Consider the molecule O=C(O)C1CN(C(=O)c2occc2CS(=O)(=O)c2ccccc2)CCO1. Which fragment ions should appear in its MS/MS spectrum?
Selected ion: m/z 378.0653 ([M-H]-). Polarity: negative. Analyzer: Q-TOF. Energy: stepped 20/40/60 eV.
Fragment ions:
ABUNDANT, 30-100%: [378.0650 [C17H16NO7S-] 290.0496 [C14H12NO4S-] 141.0015 [C6H5O2S-]]
LESS ABUNDANT, 5-30%: [334.0763 [C16H16NO5S-] 221.0278 [C11H9O3S-]]
LOW ABUNDANCE, 0-5%: [77.0403 [C6H5-] 196.0764]
